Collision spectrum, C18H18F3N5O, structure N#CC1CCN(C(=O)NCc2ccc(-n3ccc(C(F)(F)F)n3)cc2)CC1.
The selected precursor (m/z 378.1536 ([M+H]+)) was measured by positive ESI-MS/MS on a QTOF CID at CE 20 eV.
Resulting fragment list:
111.092  16 C6H11N2+, 137.071  37 C7H9N2O+, 166.098  23 C8H12N3O+, 213.064  15 C10H8F3N2+, 225.064  78 C11H8F3N2+, 378.154  100 C18H19F3N5O+
